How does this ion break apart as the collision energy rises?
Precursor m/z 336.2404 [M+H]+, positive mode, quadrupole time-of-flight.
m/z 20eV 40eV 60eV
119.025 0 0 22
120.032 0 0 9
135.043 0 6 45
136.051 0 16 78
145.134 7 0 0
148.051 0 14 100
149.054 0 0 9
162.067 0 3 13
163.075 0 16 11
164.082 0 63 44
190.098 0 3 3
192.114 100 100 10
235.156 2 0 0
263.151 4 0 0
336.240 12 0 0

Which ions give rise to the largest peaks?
192.114 C10H14N3O+, 164.082 C8H10N3O+, 162.067 C8H8N3O+, 136.051 C6H6N3O+, 119.025 C6H3N2O+
Which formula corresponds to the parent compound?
C17H29N5O2
SMILES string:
CCC(C)NC(=O)C(C)NC(=O)Nc1ccc(N(CC)CC)nc1
What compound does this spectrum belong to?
N-(butan-2-yl)-2-({[6-(diethylamino)pyridin-3-yl]carbamoyl}amino)propanamide
